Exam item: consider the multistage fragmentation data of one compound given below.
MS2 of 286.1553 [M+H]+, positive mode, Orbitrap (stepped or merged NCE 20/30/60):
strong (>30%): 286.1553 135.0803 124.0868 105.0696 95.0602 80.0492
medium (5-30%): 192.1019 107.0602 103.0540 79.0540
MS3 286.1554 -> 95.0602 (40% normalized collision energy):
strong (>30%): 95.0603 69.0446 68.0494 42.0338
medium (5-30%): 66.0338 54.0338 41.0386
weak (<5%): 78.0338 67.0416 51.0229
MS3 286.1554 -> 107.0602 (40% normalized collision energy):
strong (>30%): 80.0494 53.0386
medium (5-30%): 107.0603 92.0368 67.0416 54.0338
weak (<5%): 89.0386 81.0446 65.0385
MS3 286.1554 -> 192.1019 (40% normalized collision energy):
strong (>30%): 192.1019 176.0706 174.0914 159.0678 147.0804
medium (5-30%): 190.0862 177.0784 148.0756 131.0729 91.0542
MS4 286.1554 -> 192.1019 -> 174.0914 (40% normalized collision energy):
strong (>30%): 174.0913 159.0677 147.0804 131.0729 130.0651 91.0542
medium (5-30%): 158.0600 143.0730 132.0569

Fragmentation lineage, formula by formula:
C16H20N3O2+ -(C11H13NO2)-> C5H7N2+
C16H20N3O2+ -(C10H13NO2)-> C6H7N2+
C16H20N3O2+ -(C5H6N2)-> C11H14NO2+ -(H2O)-> C11H12NO+
1. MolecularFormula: C16H19N3O2
2. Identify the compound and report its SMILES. COc1cccc(C(C)C(=O)N2CCc3[nH]ncc3C2)c1
